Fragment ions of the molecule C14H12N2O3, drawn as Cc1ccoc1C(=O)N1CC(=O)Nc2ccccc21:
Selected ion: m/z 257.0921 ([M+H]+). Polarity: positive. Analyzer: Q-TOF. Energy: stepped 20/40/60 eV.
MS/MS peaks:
strong (>30%): 109.0287
medium (5-30%): 229.0975 211.0872 95.0494 147.0559 119.0608 257.0917
weak (<5%): 81.0337 199.0874 183.0918
